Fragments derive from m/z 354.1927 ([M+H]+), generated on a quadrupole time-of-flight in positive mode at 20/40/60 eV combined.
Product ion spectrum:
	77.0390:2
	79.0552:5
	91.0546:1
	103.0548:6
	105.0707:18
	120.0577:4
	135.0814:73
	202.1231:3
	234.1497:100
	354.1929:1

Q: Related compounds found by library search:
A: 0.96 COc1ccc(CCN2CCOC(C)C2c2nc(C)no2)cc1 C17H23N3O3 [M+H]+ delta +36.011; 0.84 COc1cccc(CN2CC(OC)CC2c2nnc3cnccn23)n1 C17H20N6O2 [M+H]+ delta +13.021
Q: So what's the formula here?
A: C19H23N5O2
Q: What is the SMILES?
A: c1cc(CCN2CC(OC)CC2c2nnc3cnccn23)ccc1OC
